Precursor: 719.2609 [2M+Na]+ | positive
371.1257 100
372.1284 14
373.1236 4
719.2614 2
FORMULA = C17H21ClN4O2
INSTRUMENT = Bruker timsTOF Pro 2
COLLISION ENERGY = stepped 20/40/60 eV
CCS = 268.9
